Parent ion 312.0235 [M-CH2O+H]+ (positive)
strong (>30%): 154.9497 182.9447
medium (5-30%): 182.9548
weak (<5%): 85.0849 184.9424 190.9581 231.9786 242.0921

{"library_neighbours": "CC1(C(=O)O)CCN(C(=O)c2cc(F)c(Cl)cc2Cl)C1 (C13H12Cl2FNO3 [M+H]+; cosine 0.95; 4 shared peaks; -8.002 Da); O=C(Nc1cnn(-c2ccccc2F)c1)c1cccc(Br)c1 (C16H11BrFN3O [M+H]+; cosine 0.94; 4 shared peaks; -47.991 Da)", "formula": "C14H16BrNO4", "fragments": "182.9447 C7H4BrO+, 154.9497 C6H4Br+", "smiles": "COc1ccc(Br)c(C(=O)NC(C)(C(=O)O)C2CC2)c1", "name": "2-[(2-bromo-5-methoxyphenyl)formamido]-2-cyclopropylpropanoic acid", "instrument": "Bruker timsTOF Pro 2", "collision_energy": "40 eV", "ccs": "153.6"}
